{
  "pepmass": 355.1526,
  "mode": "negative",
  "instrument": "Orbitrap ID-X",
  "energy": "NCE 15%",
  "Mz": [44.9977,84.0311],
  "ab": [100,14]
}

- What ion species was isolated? [M+HCOO]-
- What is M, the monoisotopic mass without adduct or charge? 310.1542
- Possible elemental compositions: C18H21F3O (-0.2 ppm), C16H18N6O (+0.6 ppm), C11H18F4N6 (+4.8 ppm); 18 CHNOPSFCl formulas within 5 ppm
- Which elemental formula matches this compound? C16H18N6O
- Assign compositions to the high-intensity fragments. 84.0311 CH2N5-
- What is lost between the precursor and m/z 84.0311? C16H17NO3
- Predicted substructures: benzene ring
- Any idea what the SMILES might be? c1(N)nnnn1NCc1ccc(OCc2cccc(C)c2)cc1
- Name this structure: N~1~-{4-[(3-methylbenzyl)oxy]benzyl}-1H-tetrazole-1,5-diamine
